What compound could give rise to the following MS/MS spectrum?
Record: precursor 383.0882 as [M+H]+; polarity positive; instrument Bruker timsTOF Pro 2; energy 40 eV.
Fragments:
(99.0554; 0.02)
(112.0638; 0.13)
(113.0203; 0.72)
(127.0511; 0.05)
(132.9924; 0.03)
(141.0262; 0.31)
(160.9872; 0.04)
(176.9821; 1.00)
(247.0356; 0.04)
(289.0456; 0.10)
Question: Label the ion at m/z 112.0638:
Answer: C5H8N2O+
Question: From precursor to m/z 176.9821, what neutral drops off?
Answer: C11H14N2O2
Question: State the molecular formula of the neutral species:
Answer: C17H16F2N2O4S
Question: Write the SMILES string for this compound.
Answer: c1ccccc1OC(=O)N1CCN(S(=O)(=O)c2ccc(F)c(F)c2)CC1
